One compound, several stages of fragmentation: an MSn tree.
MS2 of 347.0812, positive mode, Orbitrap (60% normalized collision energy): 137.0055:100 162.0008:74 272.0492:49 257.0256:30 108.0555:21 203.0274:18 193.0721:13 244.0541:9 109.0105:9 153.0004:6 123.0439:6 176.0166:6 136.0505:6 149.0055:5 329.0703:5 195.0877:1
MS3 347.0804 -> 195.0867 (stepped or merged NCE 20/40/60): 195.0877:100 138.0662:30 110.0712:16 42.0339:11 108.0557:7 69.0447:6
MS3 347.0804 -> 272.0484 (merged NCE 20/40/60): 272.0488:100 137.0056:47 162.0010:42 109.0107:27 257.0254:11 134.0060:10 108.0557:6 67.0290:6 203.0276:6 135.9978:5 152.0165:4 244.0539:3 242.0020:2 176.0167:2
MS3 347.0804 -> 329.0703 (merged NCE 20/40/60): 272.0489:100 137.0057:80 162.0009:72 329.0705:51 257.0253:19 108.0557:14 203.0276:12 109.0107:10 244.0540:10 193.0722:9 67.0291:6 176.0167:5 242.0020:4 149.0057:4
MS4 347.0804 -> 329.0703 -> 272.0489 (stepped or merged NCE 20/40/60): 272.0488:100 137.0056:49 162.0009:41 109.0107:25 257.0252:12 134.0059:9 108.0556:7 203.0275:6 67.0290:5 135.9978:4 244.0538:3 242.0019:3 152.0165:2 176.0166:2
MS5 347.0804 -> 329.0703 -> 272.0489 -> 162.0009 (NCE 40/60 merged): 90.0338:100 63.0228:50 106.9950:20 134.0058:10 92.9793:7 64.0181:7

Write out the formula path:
C15H15N4O4S+ -(C7H4O2S)-> C8H11N4O2+
C15H15N4O4S+ -(C2H5NO2)-> C13H10N3O2S+
C15H15N4O4S+ -(H2O)-> C15H13N4O3S+ -(C2H3NO)-> C13H10N3O2S+
{"adduct": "[M+H]+", "formula": "C15H14N4O4S", "smiles": "c12nc(Sc3ccccc3C(=O)O)n(C)c1n(C)c(=O)n(C)c2=O"}
